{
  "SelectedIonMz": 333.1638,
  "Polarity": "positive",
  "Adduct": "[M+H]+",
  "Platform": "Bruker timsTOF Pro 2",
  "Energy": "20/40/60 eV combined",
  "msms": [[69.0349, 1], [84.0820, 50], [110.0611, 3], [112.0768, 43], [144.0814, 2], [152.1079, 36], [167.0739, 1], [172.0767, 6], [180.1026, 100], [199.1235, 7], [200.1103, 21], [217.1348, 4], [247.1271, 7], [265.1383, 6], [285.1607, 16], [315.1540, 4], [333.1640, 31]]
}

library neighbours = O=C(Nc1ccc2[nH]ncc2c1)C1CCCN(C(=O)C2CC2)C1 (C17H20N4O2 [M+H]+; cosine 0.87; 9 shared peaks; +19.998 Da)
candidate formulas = C18H24N2O2S (+2.0 ppm), C13H24F4N2OS (+5.9 ppm), C15H28N2O2S2 (-8.1 ppm); 52 CHNOPSFCl formulas within 10 ppm
formula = C18H24N2O2S
diagnostic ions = 84.0820 = tetrahydropyridinium (piperidine type)
groups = amide, thioether, benzene ring, piperidine
smiles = CSCc1cccc(NC(=O)C2CCCN(C(=O)C3CC3)C2)c1
